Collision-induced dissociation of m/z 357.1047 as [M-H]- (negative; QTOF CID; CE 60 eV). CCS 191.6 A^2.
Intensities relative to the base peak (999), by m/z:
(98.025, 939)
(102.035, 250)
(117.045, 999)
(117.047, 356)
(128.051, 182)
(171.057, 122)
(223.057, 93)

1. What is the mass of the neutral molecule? 358.1129
2. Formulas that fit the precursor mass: C24H19ClO (-1.3 ppm), C19H16F2N2O3 (-2.6 ppm), C9H17F3N8O2S (-7.7 ppm), C10H21F2N6O2PS (-9.1 ppm); 102 CHNOPSFCl formulas within 10 ppm
3. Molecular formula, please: C19H16F2N2O3
4. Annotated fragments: 117.045 C7H5N2-; 102.035 C7H4N-; 98.025 C4H4NO2-
5. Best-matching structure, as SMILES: CC(NC(=O)c1ccc(N2C(=O)CCC2=O)cc1)c1ccc(F)cc1F
